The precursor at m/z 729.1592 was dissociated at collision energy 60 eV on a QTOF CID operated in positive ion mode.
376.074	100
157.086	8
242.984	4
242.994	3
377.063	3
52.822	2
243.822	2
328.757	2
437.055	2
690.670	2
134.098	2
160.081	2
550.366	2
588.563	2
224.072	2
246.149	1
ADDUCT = [2M+Na]+
NEUTRAL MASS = 353.0852
FORMULA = C17H20ClNO3S
PRECURSOR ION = C34H40Cl2N2NaO6S2+
SMILES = CCc1cccc(C)c1NS(=O)(=O)c1cc(Cl)c(C)cc1OC
